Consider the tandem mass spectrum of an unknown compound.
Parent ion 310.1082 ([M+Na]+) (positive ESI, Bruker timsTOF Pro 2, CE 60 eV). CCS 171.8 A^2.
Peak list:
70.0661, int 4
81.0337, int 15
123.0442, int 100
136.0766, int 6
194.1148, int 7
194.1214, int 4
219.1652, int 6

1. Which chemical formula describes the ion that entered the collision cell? C13H21NNaO4S+
2. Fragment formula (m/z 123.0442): C7H7O2+
3. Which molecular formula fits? C13H21NO4S
4. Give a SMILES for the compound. CCS(=O)(=O)CC(C)N(C)C(=O)c1cc(C)oc1C
